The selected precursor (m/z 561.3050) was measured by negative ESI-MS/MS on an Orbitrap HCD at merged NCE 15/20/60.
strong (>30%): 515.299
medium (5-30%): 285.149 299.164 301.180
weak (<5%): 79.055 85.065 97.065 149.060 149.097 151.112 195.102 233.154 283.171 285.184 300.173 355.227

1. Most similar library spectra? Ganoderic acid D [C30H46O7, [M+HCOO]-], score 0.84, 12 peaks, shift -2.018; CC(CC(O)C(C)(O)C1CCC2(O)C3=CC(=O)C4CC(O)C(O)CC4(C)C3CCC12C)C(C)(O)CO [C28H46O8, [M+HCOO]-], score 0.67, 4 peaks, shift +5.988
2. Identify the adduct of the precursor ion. [M+HCOO]-
3. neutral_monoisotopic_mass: 516.3087
4. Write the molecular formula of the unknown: C30H44O7
5. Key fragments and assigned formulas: 515.299 C30H43O7-; 299.164 C19H23O3-; 285.149 C18H21O3-
6. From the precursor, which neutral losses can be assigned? CH2O2 (formic acid from the adduct) to 515.299
7. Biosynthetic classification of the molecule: Terpenoids; Triterpenoids
8. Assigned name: Ganoderic acid A
9. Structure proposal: CC(CC(=O)CC(C)C1CC(O)C2(C)C3=C(C(=O)CC12C)C1(C)CCC(=O)C(C)(C)C1CC3O)C(=O)O
10. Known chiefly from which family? Ganodermataceae
